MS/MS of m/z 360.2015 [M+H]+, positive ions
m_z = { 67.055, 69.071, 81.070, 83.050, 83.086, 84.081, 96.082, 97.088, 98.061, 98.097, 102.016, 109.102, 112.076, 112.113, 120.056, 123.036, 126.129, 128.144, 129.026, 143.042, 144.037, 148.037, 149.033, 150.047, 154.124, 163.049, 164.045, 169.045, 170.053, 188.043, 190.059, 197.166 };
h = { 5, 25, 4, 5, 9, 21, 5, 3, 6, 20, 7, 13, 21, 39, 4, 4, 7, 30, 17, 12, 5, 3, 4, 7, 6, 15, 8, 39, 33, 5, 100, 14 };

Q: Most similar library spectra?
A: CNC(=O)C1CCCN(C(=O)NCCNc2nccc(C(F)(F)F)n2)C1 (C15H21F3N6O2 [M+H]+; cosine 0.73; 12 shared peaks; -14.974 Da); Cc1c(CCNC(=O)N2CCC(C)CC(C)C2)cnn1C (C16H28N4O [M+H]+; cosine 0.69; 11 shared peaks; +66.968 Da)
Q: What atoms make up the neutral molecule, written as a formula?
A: C16H24F3N5O
Q: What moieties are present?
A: urea; pyrimidine; trifluoromethyl
Q: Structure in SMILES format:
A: CC1(C)CCCN(C(=O)NCCNc2nccc(C(F)(F)F)n2)CC1
Q: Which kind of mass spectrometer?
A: Bruker timsTOF Pro 2
Q: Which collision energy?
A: 60 eV
Q: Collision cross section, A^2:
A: 187.6
